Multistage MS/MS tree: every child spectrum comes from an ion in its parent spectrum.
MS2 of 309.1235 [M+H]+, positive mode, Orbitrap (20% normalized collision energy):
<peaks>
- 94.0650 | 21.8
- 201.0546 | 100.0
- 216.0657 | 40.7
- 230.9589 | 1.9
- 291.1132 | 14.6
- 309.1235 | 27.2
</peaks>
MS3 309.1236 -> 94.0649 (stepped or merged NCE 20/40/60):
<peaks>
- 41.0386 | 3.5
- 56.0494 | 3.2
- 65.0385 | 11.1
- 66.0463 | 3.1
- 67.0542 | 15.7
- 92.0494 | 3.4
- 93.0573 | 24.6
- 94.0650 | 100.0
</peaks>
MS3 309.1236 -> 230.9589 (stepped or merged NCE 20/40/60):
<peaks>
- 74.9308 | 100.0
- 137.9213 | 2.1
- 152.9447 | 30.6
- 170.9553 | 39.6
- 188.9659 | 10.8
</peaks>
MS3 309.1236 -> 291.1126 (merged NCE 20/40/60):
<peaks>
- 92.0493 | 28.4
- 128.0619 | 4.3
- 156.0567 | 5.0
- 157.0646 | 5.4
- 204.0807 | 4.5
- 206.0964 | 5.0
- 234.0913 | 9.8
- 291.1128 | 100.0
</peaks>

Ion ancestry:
C18H17N2O3+ -(C12H9NO3)-> C6H8N+
C18H17N2O3+ -(H2O)-> C18H15N2O2+
{"formula": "C18H16N2O3", "name": "3-(5-{[(3-pyridylmethyl)amino]methyl}-2-furyl)benzoic acid", "smiles": "O=C(O)c1cccc(-c2ccc(CNCc3cccnc3)o2)c1"}
